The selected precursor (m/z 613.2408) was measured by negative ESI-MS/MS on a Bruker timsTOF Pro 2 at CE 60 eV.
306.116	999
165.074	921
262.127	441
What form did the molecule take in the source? [2M-H]-. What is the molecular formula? C16H21NO3S. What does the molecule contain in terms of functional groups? carboxylic acid; amide; pyrrolidine; thiophene. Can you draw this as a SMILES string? C1CCC(C(=O)N2CCC(C(=O)O)C2)(c2cccs2)CC1.
